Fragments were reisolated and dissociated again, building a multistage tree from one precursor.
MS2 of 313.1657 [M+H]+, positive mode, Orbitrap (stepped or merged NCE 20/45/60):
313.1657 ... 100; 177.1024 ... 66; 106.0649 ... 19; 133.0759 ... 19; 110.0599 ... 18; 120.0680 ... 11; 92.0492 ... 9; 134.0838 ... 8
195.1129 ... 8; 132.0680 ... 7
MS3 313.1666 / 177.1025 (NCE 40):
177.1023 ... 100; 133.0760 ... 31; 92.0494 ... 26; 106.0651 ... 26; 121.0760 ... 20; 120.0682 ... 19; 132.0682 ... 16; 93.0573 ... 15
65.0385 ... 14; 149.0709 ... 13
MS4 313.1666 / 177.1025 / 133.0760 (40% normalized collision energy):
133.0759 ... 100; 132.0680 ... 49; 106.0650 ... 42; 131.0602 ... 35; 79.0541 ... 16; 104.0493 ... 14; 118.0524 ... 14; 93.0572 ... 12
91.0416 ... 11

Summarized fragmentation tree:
C17H21N4O2+, minus C7H8N2O gives C10H13N2O+, minus C2H4O gives C8H9N2+
1. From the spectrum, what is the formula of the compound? C17H20N4O2
2. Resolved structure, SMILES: Cc1cccc(C(=O)NCc2cccc(N3CCOCC3)n2)n1
